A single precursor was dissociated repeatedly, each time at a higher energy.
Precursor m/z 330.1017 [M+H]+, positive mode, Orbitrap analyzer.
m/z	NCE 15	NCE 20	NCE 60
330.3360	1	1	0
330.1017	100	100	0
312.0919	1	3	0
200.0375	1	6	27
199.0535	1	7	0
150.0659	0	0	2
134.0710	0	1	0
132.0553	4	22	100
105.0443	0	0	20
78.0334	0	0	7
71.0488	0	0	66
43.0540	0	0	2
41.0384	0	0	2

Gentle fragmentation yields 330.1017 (C15H16N5O2S+) as the main ion, while stronger fragmentation makes 132.0553 (C7H6N3+) the main ion.
{"fragments": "132.0553 C7H6N3+, 71.0488 C4H7O+", "formula": "C15H15N5O2S", "smiles": "C(=O)(NCc1nc2ncccc2[nH]1)c1csc(C2CCCO2)n1"}
